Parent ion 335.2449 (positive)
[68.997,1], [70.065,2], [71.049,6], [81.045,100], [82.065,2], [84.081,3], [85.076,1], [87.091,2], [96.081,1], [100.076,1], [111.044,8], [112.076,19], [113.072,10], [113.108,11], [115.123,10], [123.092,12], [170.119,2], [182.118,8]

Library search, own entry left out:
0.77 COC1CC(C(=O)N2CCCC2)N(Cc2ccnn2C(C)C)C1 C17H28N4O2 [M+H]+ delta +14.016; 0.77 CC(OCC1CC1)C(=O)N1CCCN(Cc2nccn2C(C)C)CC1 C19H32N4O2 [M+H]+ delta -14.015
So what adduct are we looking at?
[M+H]+
Predicted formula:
C18H30N4O2
Major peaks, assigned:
123.092 C7H11N2+; 112.076 C6H10NO+; 81.045 C4H5N2+
Loss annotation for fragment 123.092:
C11H20N2O2
Substructure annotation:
amide; tertiary amine; imidazole
Any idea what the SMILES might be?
CC(C)n1ccnc1CN1CCCN(C(=O)CC2CCCO2)CC1
MS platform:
Bruker timsTOF Pro 2
Which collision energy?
60 eV
CCS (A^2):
177.4
